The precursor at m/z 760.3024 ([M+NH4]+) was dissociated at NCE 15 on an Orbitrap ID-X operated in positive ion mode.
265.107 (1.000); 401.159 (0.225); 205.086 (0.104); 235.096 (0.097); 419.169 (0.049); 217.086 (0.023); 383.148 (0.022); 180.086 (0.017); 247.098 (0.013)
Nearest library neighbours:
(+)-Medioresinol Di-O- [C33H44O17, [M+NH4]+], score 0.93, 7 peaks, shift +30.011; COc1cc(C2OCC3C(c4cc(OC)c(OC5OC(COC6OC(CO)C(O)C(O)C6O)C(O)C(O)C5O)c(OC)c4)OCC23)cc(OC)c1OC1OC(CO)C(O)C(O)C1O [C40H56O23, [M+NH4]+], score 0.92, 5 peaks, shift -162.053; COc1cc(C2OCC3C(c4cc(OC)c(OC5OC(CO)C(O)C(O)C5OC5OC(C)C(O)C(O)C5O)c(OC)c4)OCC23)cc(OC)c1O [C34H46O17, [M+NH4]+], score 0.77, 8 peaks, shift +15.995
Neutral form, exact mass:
742.2684
Best-fit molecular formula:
C34H46O18
Identify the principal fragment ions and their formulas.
419.169 C22H27O8+, 401.159 C22H25O7+, 265.107 C14H17O5+, 235.096 C13H15O4+, 205.086 C12H13O3+
Which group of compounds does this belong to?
Lignan glycosides
Biosynthetic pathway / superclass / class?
Shikimates and Phenylpropanoids > Lignans
Annotated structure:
COc1cc(C2OCC3C(c4cc(OC)c(OC5OC(CO)C(O)C(O)C5O)c(OC)c4)OCC23)cc(OC)c1OC1OC(CO)C(O)C(O)C1O
So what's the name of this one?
Liriodendrin
Organisms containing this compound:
Eleutherococcus senticosus, Viscum album, Kalopanax septemlobus and others
